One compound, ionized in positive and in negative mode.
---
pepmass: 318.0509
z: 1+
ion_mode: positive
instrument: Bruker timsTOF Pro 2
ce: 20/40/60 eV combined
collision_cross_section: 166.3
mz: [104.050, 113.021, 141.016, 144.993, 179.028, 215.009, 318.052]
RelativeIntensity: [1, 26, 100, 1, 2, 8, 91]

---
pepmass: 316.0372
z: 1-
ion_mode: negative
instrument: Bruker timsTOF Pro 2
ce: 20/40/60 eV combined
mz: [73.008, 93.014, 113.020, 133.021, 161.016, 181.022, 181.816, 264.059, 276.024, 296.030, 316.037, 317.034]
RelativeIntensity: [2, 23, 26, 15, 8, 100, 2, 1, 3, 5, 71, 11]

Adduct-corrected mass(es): 317.0436 from 318.0509 as [M+H]+; 317.0445 from 316.0372 as [M-H]-.
FORMULA: C15H9F2N3OS
FRAGMENTS: from the [M-H]- precursor, 296.030 C15H7FN3OS-; 276.024 C15H6N3OS-; 113.020 C6H3F2-; 93.014 C6H2F-
SMILES: O=C(Nc1nc(-c2ccccc2)ns1)c1ccc(F)cc1F
NAME: 2,4-difluoro-N-(3-phenyl-1,2,4-thiadiazol-5-yl)benzamide
